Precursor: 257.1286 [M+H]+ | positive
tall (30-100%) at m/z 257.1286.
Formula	C15H16N2O2
Precursor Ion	C15H17N2O2+
Instrument	Orbitrap ID-X
Collision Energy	NCE 20
